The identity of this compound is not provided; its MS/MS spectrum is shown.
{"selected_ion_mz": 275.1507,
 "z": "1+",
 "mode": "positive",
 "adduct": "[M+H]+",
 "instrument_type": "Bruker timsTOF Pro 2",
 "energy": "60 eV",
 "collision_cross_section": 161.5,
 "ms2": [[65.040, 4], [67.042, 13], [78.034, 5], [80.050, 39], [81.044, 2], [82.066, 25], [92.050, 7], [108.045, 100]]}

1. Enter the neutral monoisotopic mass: 274.1430
2. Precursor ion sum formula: C14H19N4O2+
3. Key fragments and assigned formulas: 108.045 C6H6NO+; 92.050 C6H6N+; 82.066 C5H8N+; 80.050 C5H6N+; 78.034 C5H4N+; 67.042 C4H5N+; 65.040 C5H5+
4. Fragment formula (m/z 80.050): C5H6N+
5. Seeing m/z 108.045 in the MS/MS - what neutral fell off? C8H13N3O
6. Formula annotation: C14H18N4O2
7. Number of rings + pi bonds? 8
8. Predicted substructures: amide
9. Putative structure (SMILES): Cc1nc(C(C)(NC(=O)c2c[nH]cc2C)C2CC2)no1
